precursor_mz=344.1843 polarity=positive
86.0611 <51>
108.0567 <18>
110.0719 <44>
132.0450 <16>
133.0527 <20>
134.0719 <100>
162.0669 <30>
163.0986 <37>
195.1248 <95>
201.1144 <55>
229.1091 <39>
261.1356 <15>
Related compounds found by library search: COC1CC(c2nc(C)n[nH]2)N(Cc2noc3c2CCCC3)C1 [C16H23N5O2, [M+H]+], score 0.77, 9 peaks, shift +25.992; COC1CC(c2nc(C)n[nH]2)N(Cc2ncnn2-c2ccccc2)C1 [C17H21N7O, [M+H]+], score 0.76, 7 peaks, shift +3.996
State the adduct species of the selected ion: [M+H]+
Possible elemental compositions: C16H21N7O2 (+3.9 ppm), C15H31ClFNO2S (+6.5 ppm), C24H22FN (+9.9 ppm); 39 CHNOPSFCl formulas within 10 ppm
From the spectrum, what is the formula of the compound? C16H21N7O2
Formula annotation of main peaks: 201.1144 C11H13N4+; 195.1248 C9H15N4O+; 134.0719 C7H8N3+; 110.0719 C5H8N3+; 86.0611 C4H8NO+
What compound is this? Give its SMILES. COC1CC(c2nc(C)n[nH]2)N(Cc2cc(-c3cnn(C)c3)no2)C1
Instrument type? Bruker timsTOF Pro 2
Collision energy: 40 eV
